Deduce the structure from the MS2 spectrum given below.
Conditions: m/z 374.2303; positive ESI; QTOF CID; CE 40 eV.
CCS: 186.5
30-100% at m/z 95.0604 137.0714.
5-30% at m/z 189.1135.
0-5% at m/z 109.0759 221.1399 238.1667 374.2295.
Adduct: [M+H]+
Formula: C18H27N7O2
Smiles: COC1CN(c2ccnc(N(C)C)n2)CC1NC(=O)CCc1nccn1C
